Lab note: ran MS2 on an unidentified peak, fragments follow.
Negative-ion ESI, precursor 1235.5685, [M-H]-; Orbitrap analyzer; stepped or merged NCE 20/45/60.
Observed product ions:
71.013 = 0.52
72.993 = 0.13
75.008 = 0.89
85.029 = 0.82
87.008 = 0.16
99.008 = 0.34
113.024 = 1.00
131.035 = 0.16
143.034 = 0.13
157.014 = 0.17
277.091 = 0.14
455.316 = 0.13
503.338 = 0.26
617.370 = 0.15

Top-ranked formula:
C58H92O28
Best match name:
Butyroside C
Any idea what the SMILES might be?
CC1OC(OC2C(O)COC(OC3C(C)OC(OC4C(OC(=O)C56CCC(C)(C)CC5C5=CCC7C8(C)CC(O)C(OC9OC(C(=O)O)C(O)C(O)C9O)C(C)(CO)C8C(O)CC7(C)C5(C)CC6)OCC(O)C4O)C(O)C3O)C2O)C(O)C(O)C1O
Reported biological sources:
Mimusops laurifolia, Mimusops elengi
